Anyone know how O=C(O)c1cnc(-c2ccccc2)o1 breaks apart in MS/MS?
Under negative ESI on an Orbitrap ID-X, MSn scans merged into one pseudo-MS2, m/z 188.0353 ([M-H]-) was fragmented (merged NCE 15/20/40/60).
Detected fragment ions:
144.045	100
41.003	68
117.034	19
116.050	12
65.998	6
102.035	5
188.035	5
41.998	4
